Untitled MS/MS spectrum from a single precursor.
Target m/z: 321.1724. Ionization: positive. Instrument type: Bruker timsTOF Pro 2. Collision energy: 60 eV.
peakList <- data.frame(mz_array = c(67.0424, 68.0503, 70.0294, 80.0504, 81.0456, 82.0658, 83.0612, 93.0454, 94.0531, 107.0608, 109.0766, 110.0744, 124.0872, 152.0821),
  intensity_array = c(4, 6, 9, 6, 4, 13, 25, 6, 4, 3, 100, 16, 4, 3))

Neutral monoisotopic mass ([M+H]+): 321.1724 - 1.0073 = 320.1651 Da
Elemental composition C16H21FN4O2 (+0.8 ppm, RDBE 8), picked from 29 formulas within 10 ppm.
Going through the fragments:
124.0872 C6H10N3+, loss of C10H12FNO2
109.0766 C6H9N2+, loss of C10H13FN2O2
83.0612 C4H7N2+, loss of C12H15FN2O2
70.0294 C3H4NO+, loss of C13H18FN3O
68.0503 C4H6N+, loss of C12H16FN3O2
Substructures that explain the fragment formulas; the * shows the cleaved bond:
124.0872 *NC(C)c1cnn(C)c1
109.0766 *C(C)c1cnn(C)c1
83.0612 *c1cnn(C)c1
70.0294 *C(=O)NC(*)C
Confirmed: CC(CNC(=O)NC(C)c1cnn(C)c1)Oc1cccc(F)c1 (C16H21FN4O2).
